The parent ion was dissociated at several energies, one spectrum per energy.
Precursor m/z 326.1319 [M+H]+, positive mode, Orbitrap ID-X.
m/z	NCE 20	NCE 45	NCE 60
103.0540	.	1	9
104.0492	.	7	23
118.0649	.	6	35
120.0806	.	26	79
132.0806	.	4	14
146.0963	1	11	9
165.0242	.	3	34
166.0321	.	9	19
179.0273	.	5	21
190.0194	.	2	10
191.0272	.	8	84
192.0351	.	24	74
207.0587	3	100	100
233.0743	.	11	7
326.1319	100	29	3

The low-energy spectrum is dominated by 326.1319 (C18H20N3OS+), the high-energy spectrum by 207.0587 (C10H11N2OS+).
1. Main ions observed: 233.0743 C12H13N2OS+, 207.0587 C10H11N2OS+, 192.0351 C9H8N2OS+, 191.0272 C9H7N2OS+, 179.0273 C8H7N2OS+, 166.0321 C8H8NOS+, 165.0242 C8H7NOS+, 146.0963 C10H12N+
2. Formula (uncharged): C18H19N3OS
3. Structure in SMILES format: COc1cccc2sc(N3CCN(c4ccccc4)CC3)nc12
